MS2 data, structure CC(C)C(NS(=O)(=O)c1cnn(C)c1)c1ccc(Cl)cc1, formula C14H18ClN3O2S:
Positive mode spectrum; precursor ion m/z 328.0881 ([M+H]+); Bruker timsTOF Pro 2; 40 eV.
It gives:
79.980 <9> [H2NO2S+], 81.045 <3> [C4H5N2+], 82.052 <3> [C4H6N2+], 83.060 <100> [C4H7N2+], 125.016 <20> [C7H6Cl+], 145.007 <12> [C4H5N2O2S+], 162.034 <52>
